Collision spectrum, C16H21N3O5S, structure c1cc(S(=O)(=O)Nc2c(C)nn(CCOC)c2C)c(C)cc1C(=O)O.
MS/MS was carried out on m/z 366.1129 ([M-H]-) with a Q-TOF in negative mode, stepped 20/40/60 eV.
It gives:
m/z 90.0481 / 269 C7H6- | 91.0554 / 58 C7H7- | 134.0372 / 97 | 154.0096 / 503 C5H4N3OS- | 155.0173 / 734 C7H7O2S- | 197.9993 / 31 | 232.0759 / 29 C8H14N3O3S- | 290.0982 / 136 C14H16N3O2S- | 322.1239 / 430 C15H20N3O3S- | 366.1137 / 1000 C16H20N3O5S-
Ion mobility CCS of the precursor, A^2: 179.4
